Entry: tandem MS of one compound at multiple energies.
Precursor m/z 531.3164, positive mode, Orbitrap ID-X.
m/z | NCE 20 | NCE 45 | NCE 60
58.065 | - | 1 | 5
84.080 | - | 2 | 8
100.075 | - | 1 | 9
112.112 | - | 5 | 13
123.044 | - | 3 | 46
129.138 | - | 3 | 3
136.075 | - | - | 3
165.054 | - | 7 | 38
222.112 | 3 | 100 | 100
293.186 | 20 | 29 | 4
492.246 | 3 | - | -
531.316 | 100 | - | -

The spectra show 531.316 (C28H43N4O6+) as the strongest signal at low energy, with 222.112 (C12H16NO3+) taking its place at high energy.
{"adduct": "[M+H]+", "fragments": "293.186 C16H25N2O3+; 222.112 C12H16NO3+; 165.054 C9H9O3+; 123.044 C7H7O2+; 112.112 C7H14N+", "formula": "C28H42N4O6", "np_class": "Alkaloids / Ornithine alkaloids", "smiles": "NCCCN(CCCCNCCCNC(=O)CCc1ccc(O)c(O)c1)C(=O)CCc1ccc(O)c(O)c1", "name": "Kukoamine B"}
